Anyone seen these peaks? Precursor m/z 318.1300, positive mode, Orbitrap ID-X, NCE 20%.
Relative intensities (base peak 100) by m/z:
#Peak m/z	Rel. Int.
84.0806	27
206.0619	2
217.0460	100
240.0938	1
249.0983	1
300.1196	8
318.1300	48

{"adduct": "[M+H]+", "neutral_mass": "317.1227", "precursor_ion": "C18H18F2NO2+", "fragments": "300.1196 C18H16F2NO+; 217.0460 C13H7F2O+; 84.0806 C5H10N+", "neutral_losses": "H2O (water) to 300.1196", "formula": "C18H17F2NO2", "smiles": "O=C(c1cccc(-c2c(F)cccc2F)c1)N1CCCC(O)C1"}
